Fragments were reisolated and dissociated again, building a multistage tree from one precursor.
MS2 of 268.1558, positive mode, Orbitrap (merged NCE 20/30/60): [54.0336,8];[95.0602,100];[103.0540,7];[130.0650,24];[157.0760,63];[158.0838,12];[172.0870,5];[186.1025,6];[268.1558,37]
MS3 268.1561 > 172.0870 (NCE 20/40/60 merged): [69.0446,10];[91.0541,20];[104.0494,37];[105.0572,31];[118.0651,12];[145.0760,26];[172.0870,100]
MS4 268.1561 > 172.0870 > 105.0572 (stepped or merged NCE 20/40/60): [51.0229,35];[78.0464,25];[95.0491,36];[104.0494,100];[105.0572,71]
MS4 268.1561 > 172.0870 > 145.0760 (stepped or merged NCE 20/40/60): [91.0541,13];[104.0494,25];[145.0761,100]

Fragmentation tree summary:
C15H18N5+ -(C5H8N2)-> C10H10N3+ -(C3H3N2)-> C7H7N+
C15H18N5+ -(C5H8N2)-> C10H10N3+ -(CHN)-> C9H9N2+
{"adduct": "[M+H]+", "formula": "C15H17N5", "smiles": "Cn1ccnc1CNCc1ccc(-n2ccnc2)cc1"}
